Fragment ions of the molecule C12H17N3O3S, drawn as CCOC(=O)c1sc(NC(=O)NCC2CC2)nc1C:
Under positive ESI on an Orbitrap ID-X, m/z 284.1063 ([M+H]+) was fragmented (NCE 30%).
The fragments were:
55.054;3|159.022;89|185.002;4|187.054;100|213.033;6
